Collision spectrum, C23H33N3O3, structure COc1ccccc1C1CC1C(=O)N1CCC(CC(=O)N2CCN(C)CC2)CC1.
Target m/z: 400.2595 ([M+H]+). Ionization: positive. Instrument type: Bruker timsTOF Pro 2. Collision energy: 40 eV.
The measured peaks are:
# 30-100%
160.053	175.076 [C11H11O2+]	126.092 [C7H12NO+]	147.081 [C10H11O+]	101.109 [C5H13N2+]
# 5-30%
226.192 [C12H24N3O+]	157.066 [C11H9O+]	91.055 [C7H7+]	82.066 [C5H8N+]	115.055 [C9H7+]	144.058	132.058
